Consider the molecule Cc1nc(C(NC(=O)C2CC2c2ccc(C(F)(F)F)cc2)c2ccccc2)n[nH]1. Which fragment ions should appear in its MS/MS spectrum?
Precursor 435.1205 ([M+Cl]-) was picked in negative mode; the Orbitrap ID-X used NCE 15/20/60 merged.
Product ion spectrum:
41.998	37	CNO-
82.041	5	C3H4N3-
116.051	2	C8H6N-
228.064	5	C11H9F3NO-
399.144	100	C21H18F3N4O-
435.121	7
